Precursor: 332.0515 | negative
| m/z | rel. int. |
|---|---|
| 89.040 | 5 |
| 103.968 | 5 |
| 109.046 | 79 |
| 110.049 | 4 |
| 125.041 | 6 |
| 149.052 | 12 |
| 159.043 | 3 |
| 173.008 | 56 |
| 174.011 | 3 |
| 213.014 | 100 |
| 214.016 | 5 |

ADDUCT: [M-H]-
CANDIDATE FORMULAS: C15H12FN3O3S (+1.3 ppm), C12H17Cl2N5S (+1.8 ppm), C13H17FNO4PS (-3.7 ppm), C10H21ClNO5PS (+6.4 ppm), C10H18F2NO5PS (-7.1 ppm); 87 CHNOPSFCl formulas within 10 ppm
FORMULA: C15H12FN3O3S
SMILES: Cc1cc(F)cc(S(=O)(=O)Nc2nnc(-c3ccccc3)o2)c1
INSTRUMENT: Bruker timsTOF Pro 2
COLLISION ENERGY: 40 eV
CCS: 176.0
